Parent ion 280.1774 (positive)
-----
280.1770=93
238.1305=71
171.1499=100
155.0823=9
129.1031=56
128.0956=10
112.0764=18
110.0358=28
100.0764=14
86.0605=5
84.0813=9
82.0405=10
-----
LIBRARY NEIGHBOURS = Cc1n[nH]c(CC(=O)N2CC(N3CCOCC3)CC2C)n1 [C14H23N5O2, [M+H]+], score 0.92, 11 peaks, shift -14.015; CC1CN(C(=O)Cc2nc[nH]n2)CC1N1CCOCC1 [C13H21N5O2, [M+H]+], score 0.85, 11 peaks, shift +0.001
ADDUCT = [M+H]+
NEUTRAL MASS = 279.1695
FORMULA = C13H21N5O2
SMILES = CC1CC(N2CCOCC2)CN1C(=O)Cc1nc[nH]n1
INSTRUMENT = Bruker timsTOF Pro 2
COLLISION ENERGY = stepped 20/40/60 eV
CCS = 159.5
